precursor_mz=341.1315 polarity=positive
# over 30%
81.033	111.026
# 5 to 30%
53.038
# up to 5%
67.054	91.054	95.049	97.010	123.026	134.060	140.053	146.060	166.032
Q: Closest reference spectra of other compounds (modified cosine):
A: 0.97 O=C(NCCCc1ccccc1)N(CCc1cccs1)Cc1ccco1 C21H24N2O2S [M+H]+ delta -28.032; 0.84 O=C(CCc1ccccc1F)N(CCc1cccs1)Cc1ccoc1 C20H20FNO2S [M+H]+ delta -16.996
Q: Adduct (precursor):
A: [M+H]+
Q: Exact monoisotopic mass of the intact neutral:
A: 340.1245
Q: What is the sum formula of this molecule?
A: C19H20N2O2S
Q: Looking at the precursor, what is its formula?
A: C19H21N2O2S+
Q: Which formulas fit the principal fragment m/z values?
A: 111.026 C6H7S+, 81.033 C5H5O+, 53.038 C4H5+
Q: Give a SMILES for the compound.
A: Cc1ccccc1NC(=O)N(CCc1cccs1)Cc1ccco1
Q: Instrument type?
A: Orbitrap ID-X
Q: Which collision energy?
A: 60% (normalized)
